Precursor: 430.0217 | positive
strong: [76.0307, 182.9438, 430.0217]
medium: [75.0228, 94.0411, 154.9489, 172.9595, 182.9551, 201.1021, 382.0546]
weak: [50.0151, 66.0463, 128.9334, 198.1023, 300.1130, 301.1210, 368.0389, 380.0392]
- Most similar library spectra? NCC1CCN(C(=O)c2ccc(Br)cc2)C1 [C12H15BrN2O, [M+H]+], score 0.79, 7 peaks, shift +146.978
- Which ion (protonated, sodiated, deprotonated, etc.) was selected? [M+H]+
- Identify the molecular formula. C19H16BrN3O2S
- Any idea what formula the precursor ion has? C19H17BrN3O2S+
- Equivalents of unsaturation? 13
- Assigned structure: Cc1ccc(-n2nc3c(c2NC(=O)c2ccccc2Br)C[S+]([O-])C3)cc1
- Instrument: Orbitrap ID-X, MSn scans merged into one pseudo-MS2
- Energy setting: stepped or merged NCE 20/30/40/60
